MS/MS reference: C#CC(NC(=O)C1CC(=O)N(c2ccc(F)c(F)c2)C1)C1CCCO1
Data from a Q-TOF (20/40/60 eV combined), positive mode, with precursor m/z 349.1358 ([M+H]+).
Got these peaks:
strong (>30%): 142.0468 [C7H6F2N+] 208.0975 [C11H14NO3+]
medium (5-30%): 71.0491 [C4H7O+] 77.0385 [C6H5+] 79.0542 [C6H7+] 81.0698 [C6H9+] 109.0650 [C7H9O+] 113.0198 [C6H3F2+] 114.0276 [C6H4F2+] 115.0349 [C6H5F2+] 126.0917 [C7H12NO+] 140.0311 [C7H4F2N+] 180.1027 190.0864 [C11H12NO2+] 196.0573 [C10H8F2NO+] 349.1361 [C18H19F2N2O3+]
weak (<5%): 91.0541 [C7H7+] 138.0554 [C7H8NO2+] 152.0343 168.0625 [C9H8F2N+]
